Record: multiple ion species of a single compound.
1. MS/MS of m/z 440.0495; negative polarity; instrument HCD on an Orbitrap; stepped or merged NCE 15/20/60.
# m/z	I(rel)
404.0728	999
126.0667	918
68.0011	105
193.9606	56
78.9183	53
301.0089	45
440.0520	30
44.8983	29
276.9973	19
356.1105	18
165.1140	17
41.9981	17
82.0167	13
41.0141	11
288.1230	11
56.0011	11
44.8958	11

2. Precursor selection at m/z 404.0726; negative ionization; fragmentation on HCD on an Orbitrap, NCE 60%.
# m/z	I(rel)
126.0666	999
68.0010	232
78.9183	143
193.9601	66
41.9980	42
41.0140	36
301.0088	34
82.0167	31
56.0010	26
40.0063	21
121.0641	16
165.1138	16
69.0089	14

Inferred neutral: 405.0801 from 440.0495 as [M+Cl]-; 405.0799 from 404.0726 as [M-H]-
Formula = C17H20BrN5O2
Fragments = from the [M+Cl]- precursor, 404.0728 C17H19BrN5O2-; 193.9606 C8H5BrN-; 126.0667 C5H8N3O-; 78.9183 Br-; 68.0011 C2N2O-
Smiles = CN(C)Cc1nc(C(C)(C)NC(=O)c2cc3ccc(Br)cc3[nH]2)no1
Name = 6-bromo-N-(2-{5-[(dimethylamino)methyl]-1,2,4-oxadiazol-3-yl}propan-2-yl)-1H-indole-2-carboxamide
